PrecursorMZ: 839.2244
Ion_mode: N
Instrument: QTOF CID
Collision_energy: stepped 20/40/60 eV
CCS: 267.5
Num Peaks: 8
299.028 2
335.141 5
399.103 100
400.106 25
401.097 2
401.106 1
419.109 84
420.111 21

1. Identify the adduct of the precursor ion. [2M-H]-
2. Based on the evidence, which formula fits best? C20H21FN2O5S
3. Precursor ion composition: C40H41F2N4O10S2-
4. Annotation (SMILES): COC(=O)c1ccc(F)c(NC(=O)c2cccc(S(=O)(=O)NC3CCCC3)c2)c1
